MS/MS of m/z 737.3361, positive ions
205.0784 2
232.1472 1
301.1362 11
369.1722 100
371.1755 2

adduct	[2M+H]+
formula	C20H21FN4O2
groups	amide, alcohol, benzene ring, imidazole, aryl fluoride
smiles	O=C(NC1CC(Cn2ccnc2)CC1O)c1c[nH]cc1-c1ccc(F)cc1
name	rac-4-(4-fluorophenyl)-N-[(1R,2R)-2-hydroxy-4-[(1H-imidazol-1-yl)methyl]cyclopentyl]-1H-pyrrole-3-carboxamide
instrument	Bruker timsTOF Pro 2
collision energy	40 eV
ccs	262.0
